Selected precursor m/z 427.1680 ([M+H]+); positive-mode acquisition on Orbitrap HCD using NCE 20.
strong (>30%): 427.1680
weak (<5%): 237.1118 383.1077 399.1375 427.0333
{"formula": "C23H26N2O4S", "precursor_ion": "C23H27N2O4S+", "smiles": "CCOc1cc(C(=O)NCc2cncc(-c3ccsc3)c2)cc(OCC)c1OCC"}
